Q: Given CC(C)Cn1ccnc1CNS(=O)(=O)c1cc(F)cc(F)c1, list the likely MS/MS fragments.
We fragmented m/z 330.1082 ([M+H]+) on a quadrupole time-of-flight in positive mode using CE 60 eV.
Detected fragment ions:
69.045 0.03
80.050 0.07
81.046 1.00
83.060 0.11
94.065 0.03
95.061 0.08
96.056 0.13
106.054 0.02
113.020 0.08
121.076 0.07
122.084 0.03
123.091 0.02
137.109 0.03
CCS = 173.4
